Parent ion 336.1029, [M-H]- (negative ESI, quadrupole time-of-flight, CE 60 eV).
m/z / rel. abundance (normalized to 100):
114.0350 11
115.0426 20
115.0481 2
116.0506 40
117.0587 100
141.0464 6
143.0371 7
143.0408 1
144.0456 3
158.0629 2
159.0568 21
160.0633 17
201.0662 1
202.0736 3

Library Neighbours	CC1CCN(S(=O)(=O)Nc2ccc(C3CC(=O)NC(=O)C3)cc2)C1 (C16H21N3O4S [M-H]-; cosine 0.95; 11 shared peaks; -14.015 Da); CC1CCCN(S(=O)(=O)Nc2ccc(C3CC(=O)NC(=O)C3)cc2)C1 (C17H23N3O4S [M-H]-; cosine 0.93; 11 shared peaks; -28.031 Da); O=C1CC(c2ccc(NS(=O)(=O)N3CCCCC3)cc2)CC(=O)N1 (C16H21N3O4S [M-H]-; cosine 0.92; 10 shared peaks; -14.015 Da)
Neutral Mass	337.1096
Candidate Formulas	C15H19N3O4S (+1.6 ppm), C14H21ClFNO5 (+2.8 ppm), C11H15N9O2S (+9.6 ppm); 68 CHNOPSFCl formulas within 10 ppm
Formula	C15H19N3O4S
Fragments	159.0568 C9H7N2O-, 117.0587 C8H7N-, 116.0506 C8H6N-
Smiles	O=C1CC(c2ccc(NS(=O)(=O)N3CCCC3)cc2)CC(=O)N1
